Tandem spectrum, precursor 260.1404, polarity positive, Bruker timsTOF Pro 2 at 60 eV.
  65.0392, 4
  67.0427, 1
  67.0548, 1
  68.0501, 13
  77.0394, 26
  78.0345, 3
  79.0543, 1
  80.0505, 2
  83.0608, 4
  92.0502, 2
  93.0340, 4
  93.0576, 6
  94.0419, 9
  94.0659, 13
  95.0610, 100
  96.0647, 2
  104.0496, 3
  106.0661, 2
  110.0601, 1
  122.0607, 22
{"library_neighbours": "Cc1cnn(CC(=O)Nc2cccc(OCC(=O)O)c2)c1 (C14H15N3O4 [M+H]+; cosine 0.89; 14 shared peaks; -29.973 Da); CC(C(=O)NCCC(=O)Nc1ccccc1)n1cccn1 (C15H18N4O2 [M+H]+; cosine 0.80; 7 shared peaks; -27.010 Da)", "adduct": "[M+H]+", "neutral_mass": "259.1321", "formula": "C14H17N3O2", "precursor_ion": "C14H18N3O2+", "fragments": "122.0607 C7H8NO+, 95.0610 C5H7N2+, 77.0394 C6H5+", "name": "N-(3-ethoxyphenyl)-2-(4-methyl-1H-pyrazol-1-yl)acetamide", "smiles": "CCOc1cccc(NC(=O)Cn2cc(C)cn2)c1"}
